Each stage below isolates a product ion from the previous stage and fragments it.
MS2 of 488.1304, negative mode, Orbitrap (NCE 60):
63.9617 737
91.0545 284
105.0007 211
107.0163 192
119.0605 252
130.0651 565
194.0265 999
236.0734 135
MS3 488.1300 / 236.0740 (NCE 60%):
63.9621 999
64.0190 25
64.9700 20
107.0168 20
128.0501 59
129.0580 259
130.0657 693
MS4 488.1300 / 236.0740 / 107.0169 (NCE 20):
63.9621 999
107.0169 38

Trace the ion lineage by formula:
C23H26N3O5S2-, minus C11H12N2O3S gives C12H14NO2S-, minus C9H7N gives C3H7O2S-
How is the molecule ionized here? [M-H]-
Provide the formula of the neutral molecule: C23H27N3O5S2
What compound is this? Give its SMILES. CCCS(=O)(=O)c1c(S(=O)(=O)CCC)c2c(C)cccn2c1C(=O)NN=Cc1ccccc1
